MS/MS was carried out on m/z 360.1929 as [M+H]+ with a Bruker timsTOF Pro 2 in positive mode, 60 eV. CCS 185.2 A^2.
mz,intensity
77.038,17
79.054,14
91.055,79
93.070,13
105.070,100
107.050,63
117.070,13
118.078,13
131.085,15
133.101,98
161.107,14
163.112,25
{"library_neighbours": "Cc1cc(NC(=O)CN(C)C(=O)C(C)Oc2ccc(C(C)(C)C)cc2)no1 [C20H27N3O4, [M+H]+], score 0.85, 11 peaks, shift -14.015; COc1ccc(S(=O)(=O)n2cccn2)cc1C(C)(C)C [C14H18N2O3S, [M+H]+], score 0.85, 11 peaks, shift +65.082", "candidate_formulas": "C19H25N3O4 (+3.1 ppm), C19H26ClN5 (-5.7 ppm), C10H24F3N9S (+8.0 ppm), C18H28F2NO2P (+8.5 ppm), C13H30FN3O5S (-9.5 ppm); 50 CHNOPSFCl formulas within 10 ppm", "formula": "C19H25N3O4", "precursor_ion": "C19H26N3O4+", "rdbe": "9", "smiles": "c1(C)cc(NC(=O)CN(C)C(=O)COc2ccc(C(C)(C)C)cc2)no1"}
